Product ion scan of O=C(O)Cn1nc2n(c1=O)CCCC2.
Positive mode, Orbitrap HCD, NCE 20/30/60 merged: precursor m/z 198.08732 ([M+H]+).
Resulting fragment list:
198.08769(0.17) (C8H12N3O3+)
152.08161(1.00) (C7H10N3O+)
82.06486(0.34)
55.05404(0.25) (C4H7+)
54.03364(0.02)
